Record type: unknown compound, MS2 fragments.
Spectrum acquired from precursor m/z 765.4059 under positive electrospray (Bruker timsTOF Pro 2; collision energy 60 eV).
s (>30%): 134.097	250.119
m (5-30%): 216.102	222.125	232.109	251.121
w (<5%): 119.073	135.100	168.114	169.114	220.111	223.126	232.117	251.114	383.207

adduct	[2M+H]+
formula	C21H26N4O3
smiles	CCc1ccccc1N1CC(C(=O)Nc2cc(C3CCOCC3)[nH]n2)CC1=O
